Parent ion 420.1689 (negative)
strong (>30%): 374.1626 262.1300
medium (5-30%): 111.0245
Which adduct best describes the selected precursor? [M+HCOO]-
Determine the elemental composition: C18H22FN5O3
What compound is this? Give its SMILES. CC(C)(C)n1ncc2c(=O)[nH]c(NCC(O)COc3ccc(F)cc3)nc21
Instrument: Orbitrap ID-X
Energy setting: NCE 20
